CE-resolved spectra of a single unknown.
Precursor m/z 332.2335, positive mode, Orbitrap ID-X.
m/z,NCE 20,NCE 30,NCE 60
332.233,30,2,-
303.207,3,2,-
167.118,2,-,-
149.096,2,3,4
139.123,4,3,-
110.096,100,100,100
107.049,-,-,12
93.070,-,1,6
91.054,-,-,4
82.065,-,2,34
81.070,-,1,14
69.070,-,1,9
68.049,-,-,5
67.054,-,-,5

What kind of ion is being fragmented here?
[M+H]+
Which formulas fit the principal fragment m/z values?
110.096 C7H12N+; 107.049 C7H7O+; 82.065 C5H8N+; 81.070 C6H9+
Write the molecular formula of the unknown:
C19H29N3O2
Molecular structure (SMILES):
c1cc(CNC(=O)CNC2CCNC23CCC3)cc(OC(C)C)c1
